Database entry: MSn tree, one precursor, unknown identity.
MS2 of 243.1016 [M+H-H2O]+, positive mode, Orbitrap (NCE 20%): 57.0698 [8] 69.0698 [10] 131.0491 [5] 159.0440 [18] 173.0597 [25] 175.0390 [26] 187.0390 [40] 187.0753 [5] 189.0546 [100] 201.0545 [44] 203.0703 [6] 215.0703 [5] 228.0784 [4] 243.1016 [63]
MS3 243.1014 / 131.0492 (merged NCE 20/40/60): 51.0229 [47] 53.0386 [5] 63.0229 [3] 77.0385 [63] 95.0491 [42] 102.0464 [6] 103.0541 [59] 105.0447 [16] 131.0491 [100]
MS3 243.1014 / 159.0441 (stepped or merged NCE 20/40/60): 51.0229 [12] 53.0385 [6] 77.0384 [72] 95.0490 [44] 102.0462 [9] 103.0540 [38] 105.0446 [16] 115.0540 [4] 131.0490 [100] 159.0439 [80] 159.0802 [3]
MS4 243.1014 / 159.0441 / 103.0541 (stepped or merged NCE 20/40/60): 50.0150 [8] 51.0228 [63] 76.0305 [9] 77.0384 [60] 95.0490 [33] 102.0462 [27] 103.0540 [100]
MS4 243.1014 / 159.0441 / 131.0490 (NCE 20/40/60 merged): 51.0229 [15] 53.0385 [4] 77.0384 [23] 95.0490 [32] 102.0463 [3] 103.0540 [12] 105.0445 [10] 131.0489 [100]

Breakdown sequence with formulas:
C15H15O3+, minus C6H8O2 gives C9H7O+
C15H15O3+, minus C5H8O gives C10H7O2+, minus C2O2 gives C8H7+
C15H15O3+, minus C5H8O gives C10H7O2+, minus CO gives C9H7O+
- Which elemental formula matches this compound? C15H16O4
- NPClassifier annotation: Shikimates and Phenylpropanoids / Coumarins / Simple coumarins
- Resolved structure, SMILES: COc1ccc2ccc(=O)oc2c1CC=C(C)CO
- Title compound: Micromarin F
- In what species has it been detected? Micromelum minutum
